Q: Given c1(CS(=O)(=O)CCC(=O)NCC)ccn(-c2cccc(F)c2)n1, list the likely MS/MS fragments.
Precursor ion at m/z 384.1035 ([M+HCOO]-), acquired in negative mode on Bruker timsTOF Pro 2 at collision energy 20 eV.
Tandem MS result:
|ProductMz|abundance|assignment|
|---:|---:|---:|
|63.962|3|O2S-|
|175.068|20|C10H8FN2-|
|239.030|100|C10H8FN2O2S-|
|240.028|3||
Ion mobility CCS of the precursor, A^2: 183.4
